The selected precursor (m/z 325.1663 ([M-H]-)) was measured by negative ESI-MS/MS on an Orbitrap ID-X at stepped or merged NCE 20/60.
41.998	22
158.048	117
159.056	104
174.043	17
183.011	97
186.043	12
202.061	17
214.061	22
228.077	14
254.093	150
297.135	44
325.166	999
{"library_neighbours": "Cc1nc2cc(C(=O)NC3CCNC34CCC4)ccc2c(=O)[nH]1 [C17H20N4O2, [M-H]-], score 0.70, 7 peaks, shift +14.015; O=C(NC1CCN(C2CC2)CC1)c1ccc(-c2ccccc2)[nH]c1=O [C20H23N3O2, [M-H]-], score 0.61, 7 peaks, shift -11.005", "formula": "C18H22N4O2", "fragments": "297.135 C16H17N4O2-, 254.093 C14H12N3O2-, 159.056 C9H7N2O-, 158.048 C9H6N2O-", "smiles": "Cc1ccc2c(=O)c(C(=O)N3CCC(N4CCCC4)C3)c[nH]c2n1"}
